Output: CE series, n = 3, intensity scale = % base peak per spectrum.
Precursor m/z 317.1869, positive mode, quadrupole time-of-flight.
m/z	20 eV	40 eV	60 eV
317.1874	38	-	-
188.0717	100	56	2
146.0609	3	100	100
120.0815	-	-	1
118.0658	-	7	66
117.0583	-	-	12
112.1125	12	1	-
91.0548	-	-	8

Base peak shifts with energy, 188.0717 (C11H10NO2+) first, then 146.0609 (C9H8NO+) at the top of the ramp.
1. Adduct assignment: [M+H]+
2. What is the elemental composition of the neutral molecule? C18H24N2O3
3. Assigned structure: CCC1(CO)CCCN1C(=O)c1ccc2c(c1)CCN2C(C)=O
